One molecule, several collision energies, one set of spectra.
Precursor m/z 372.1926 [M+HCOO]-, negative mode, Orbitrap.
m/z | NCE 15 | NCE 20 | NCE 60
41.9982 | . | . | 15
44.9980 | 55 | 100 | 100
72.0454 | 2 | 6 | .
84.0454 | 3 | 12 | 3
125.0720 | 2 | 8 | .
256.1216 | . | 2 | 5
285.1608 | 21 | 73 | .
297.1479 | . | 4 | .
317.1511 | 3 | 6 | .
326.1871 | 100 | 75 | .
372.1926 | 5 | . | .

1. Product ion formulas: 326.1871 C19H24N3O2-; 285.1608 C17H21N2O2-; 84.0454 C4H6NO-; 41.9982 CNO-
2. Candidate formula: C19H25N3O2
3. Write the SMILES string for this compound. CCc1onc(C)c1NC(=O)NCC1CCc2ccccc2CC1
